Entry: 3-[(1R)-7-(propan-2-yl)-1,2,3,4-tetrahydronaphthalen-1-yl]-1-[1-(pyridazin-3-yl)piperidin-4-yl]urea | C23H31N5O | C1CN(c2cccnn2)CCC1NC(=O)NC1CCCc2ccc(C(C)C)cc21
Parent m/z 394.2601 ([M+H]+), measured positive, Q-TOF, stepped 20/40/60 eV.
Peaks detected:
{91.055 : 6 <C7H7+>; 108.057 : 23 <C5H6N3+>; 117.070 : 2 <C9H9+>; 129.071 : 3 <C10H9+>; 131.086 : 48 <C10H11+>; 134.072 : 7 <C7H8N3+>; 162.103 : 18 <C9H12N3+>; 173.133 : 52 <C13H17+>; 179.130 : 11 <C9H15N4+>; 205.109 : 100 <C10H13N4O+>; 222.136 : 89 <C10H16N5O+>; 394.262 : 19 <C23H32N5O+>}
CCS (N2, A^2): 198.0
